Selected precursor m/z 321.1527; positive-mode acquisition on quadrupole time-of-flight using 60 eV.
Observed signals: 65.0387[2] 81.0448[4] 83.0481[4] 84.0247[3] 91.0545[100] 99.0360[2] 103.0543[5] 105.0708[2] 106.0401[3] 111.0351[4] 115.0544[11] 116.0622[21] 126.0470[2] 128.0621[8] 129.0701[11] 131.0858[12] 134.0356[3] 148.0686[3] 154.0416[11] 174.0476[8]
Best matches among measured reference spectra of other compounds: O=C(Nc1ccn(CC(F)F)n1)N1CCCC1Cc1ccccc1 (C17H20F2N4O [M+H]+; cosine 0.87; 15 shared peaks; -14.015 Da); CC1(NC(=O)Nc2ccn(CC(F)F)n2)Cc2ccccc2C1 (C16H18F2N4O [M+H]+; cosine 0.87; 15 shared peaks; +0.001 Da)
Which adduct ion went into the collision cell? [M+H]+
Formulas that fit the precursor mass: C15H25FO4S (-1.0 ppm), C16H18F2N4O (+1.7 ppm), C13H24F4O2S (+6.6 ppm); 36 CHNOPSFCl formulas within 10 ppm
Molecular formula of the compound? C16H18F2N4O
Label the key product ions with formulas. 131.0858 C10H11+, 115.0544 C9H7+, 91.0545 C7H7+
Informative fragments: 91.0545 = benzyl/tropylium
Write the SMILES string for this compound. O=C(NCC1CC1c1ccccc1)Nc1ccn(CC(F)F)n1
Any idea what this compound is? 1-[1-(2,2-difluoroethyl)-1H-pyrazol-3-yl]-3-[(2-phenylcyclopropyl)methyl]urea
